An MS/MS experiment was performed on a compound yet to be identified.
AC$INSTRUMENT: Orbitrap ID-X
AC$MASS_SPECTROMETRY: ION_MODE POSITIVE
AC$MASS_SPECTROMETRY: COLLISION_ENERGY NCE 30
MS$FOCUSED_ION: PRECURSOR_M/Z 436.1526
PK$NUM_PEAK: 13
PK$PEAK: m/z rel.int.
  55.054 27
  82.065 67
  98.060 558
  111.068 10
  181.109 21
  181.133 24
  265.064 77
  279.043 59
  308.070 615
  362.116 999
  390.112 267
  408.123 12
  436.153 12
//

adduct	[M+H]+
formula	C20H25N3O6S
name	ETHYL 1-{[3-(PYRROLIDINE-1-CARBONYL)-1,2-BENZOXAZOL-5-YL]SULFONYL}PIPERIDINE-4-CARBOXYLATE
smiles	CCOC(=O)C1CCN(S(=O)(=O)c2ccc3onc(C(=O)N4CCCC4)c3c2)CC1
